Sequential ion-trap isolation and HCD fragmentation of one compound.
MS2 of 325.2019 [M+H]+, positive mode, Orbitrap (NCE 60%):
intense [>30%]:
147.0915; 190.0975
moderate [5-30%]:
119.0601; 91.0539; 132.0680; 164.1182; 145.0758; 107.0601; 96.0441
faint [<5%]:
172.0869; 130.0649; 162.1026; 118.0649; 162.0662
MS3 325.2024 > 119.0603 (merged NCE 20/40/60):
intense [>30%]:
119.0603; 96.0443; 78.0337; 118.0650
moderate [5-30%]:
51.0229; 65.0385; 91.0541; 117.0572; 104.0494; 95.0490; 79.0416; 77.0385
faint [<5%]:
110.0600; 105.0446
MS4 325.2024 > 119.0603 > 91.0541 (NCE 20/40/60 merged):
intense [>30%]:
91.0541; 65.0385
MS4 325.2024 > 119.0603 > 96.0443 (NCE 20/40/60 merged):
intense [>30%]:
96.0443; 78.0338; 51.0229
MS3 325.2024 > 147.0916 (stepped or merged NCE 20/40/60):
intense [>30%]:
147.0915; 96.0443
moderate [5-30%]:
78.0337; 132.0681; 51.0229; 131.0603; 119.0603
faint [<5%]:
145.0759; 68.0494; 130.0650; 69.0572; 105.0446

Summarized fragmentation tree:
C19H25N4O+ -(C12H18N2O)-> C7H7N2+ -(N2)-> C7H7+
C19H25N4O+ -(C10H14N2O)-> C9H11N2+
Formula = C19H24N4O
Smiles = c1cccc(CCCNC(=O)NC2CCN(c3ccccn3)C2)c1
